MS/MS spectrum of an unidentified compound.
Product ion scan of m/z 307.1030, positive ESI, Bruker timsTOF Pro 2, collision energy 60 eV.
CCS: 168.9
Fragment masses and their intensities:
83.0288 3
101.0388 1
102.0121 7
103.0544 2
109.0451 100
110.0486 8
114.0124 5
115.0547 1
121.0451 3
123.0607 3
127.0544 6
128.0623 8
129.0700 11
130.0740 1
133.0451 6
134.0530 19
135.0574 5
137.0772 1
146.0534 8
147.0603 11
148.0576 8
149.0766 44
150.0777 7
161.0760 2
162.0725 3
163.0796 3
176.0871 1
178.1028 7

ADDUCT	[M+H]+
FORMULA	C14H15FN4OS
SMILES	CC1c2ccc(F)cc2CCN1CC(=O)Nc1nncs1
